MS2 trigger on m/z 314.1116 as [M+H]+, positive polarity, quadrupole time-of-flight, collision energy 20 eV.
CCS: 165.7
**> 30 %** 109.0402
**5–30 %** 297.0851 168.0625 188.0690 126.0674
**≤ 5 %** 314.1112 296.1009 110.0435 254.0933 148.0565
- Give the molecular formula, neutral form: C14H14F3N3O2
- Resolved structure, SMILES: Cn1cc(C(=O)NC(CO)c2ccccc2C(F)(F)F)cn1
